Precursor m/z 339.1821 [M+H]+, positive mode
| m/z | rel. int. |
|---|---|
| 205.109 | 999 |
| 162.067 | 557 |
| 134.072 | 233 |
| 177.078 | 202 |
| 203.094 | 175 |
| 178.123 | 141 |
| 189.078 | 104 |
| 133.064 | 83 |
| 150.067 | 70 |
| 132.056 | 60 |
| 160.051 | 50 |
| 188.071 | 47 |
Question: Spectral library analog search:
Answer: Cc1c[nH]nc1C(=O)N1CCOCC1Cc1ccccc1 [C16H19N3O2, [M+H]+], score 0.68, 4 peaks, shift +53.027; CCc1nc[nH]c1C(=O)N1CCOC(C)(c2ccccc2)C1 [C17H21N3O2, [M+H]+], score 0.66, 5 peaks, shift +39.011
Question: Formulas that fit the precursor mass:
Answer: C19H22N4O2 (+1.6 ppm), C16H26ClF3N2 (+3.4 ppm), C12H27FN6S2 (+7.6 ppm), C13H27ClN4O4 (+8.1 ppm), C16H23F5N2 (-9.8 ppm); 38 CHNOPSFCl formulas within 10 ppm
Question: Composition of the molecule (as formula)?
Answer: C19H22N4O2
Question: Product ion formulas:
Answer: 205.109 C10H13N4O+, 162.067 C8H8N3O+, 134.072 C7H8N3+
Question: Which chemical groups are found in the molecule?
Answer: amide; methoxy; benzene ring; pyridine; imidazole
Question: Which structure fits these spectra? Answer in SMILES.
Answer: CCN(C(=O)c1cnc2[nH]c(C)nc2c1)C(C)c1cccc(OC)c1
Question: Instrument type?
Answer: Bruker timsTOF Pro 2
Question: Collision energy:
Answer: 40 eV
Question: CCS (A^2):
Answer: 181.4
